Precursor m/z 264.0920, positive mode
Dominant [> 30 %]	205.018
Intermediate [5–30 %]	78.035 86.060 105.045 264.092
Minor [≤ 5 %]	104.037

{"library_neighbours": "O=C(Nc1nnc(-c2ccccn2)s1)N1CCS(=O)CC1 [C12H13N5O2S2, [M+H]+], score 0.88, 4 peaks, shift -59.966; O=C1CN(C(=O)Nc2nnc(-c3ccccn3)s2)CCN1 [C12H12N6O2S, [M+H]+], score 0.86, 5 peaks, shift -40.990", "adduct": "[M+H]+", "formula": "C11H13N5OS", "smiles": "c1(-c2ccccn2)nnc(NC(=O)N(C)CC)s1", "instrument": "Bruker timsTOF Pro 2", "collision_energy": "20/40/60 eV combined", "ccs": "155.5"}
